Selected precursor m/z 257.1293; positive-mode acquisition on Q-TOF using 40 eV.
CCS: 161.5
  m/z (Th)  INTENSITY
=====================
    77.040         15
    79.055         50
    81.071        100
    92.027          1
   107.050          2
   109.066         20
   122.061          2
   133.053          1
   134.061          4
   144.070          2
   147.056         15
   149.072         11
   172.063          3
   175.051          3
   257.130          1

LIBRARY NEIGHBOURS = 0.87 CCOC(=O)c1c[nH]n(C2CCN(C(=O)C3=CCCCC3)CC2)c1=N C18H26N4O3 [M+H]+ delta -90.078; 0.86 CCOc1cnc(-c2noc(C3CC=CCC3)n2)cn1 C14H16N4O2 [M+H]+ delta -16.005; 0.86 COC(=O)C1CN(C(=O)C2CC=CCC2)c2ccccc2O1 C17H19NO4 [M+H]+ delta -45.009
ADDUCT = [M+H-CH3OH]+
FORMULA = C16H20N2O3
PRECURSOR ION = C15H17N2O2+
FRAGMENTS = 172.063 C10H8N2O+, 149.072 C8H9N2O+, 147.056 C8H7N2O+, 134.061 C8H8NO+, 109.066 C7H9O+, 81.071 C6H9+, 79.055 C6H7+, 77.040 C6H5+
DIAGNOSTIC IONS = 77.040 = phenyl
SMILES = COc1ccc(-c2noc(C3(OC)CCCCC3)n2)cc1
